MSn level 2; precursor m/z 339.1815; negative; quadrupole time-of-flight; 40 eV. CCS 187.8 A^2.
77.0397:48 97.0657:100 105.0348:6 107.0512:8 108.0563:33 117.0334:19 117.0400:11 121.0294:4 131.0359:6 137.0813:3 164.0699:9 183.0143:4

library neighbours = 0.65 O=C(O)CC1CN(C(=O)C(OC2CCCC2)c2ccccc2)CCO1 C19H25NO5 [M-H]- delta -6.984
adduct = [M-H]-
candidate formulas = C19H32OS2 (-2.0 ppm), C19H24N4O2 (-3.4 ppm), C16H33FO2S2 (-5.4 ppm), C16H25FN4O3 (-6.7 ppm), C16H27F3O4 (+7.7 ppm); 36 CHNOPSFCl formulas within 10 ppm
formula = C19H24N4O2
smiles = O=C(NCc1nnc2n1CCC2)C(OC1CCCC1)c1ccccc1
